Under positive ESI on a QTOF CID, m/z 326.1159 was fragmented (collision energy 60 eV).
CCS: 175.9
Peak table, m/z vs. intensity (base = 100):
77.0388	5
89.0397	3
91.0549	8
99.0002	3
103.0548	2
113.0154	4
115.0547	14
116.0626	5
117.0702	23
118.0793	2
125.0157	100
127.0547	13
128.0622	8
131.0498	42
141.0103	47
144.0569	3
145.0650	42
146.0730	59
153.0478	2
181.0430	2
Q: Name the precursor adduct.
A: [M+H]+
Q: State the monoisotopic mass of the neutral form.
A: 325.1081
Q: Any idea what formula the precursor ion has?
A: C16H21ClNO4+
Q: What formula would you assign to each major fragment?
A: 141.0103 C7H6ClO+; 131.0498 C9H7O+; 125.0157 C7H6Cl+
Q: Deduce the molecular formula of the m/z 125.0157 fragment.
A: C7H6Cl+
Q: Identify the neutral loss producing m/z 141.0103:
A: C9H15NO3
Q: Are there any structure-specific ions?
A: 125.0157 = chlorobenzyl, 91.0549 = benzyl/tropylium, 77.0388 = phenyl
Q: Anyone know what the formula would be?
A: C16H20ClNO4
Q: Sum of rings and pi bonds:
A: 7
Q: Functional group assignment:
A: ester; amide; methoxy; benzene ring; aryl chloride
Q: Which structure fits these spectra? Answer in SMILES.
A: COC(=O)CC(C)C(=O)NC1CCCOc2cc(Cl)ccc21
